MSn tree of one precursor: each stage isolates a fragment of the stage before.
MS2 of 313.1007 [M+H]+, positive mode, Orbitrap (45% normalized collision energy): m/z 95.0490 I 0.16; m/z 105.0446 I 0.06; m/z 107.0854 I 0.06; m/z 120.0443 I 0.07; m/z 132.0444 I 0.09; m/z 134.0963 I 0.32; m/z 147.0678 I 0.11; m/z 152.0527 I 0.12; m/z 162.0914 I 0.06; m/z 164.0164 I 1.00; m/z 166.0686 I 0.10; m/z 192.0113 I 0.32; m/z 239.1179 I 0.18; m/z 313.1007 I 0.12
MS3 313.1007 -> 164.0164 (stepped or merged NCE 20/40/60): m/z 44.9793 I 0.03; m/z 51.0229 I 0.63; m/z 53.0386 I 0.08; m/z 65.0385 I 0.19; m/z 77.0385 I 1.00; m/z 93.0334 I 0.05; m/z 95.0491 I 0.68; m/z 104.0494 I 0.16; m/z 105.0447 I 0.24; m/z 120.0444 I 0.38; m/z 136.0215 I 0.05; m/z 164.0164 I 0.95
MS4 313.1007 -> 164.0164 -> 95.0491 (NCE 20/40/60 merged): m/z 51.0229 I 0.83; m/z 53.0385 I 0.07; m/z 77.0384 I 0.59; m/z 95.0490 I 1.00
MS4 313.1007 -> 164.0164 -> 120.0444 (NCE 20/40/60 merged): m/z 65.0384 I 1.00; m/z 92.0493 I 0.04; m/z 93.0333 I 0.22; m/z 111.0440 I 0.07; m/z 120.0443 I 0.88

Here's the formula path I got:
C17H17N2O2S+ -(C9H11NO)-> C8H6NOS+ -(CS)-> C7H6NO+
Predicted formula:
C17H16N2O2S
Structure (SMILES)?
S(CC(=O)Nc1cc(C)cc(C)c1)c1nc2ccccc2o1
